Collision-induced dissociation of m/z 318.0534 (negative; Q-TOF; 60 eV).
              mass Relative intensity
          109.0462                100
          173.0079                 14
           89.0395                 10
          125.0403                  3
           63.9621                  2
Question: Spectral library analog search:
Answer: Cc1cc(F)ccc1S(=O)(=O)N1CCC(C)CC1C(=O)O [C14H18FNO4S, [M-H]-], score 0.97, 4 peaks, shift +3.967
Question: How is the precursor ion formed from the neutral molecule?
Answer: [M-H]-
Question: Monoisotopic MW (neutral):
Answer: 319.0602
Question: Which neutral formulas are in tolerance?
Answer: C12H12F3N3O2S (+1.4 ppm), C17H15ClFNS (+2.8 ppm), C12H15FNO6P (-4.5 ppm), C8H12F3N3O7 (-6.5 ppm); 74 CHNOPSFCl formulas within 10 ppm
Question: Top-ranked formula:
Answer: C12H12F3N3O2S
Question: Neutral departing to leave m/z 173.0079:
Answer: C5H5F2N3
Question: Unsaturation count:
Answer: 7
Question: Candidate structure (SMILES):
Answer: Cc1cc(F)ccc1S(=O)(=O)Nc1cnn(CC(F)F)c1
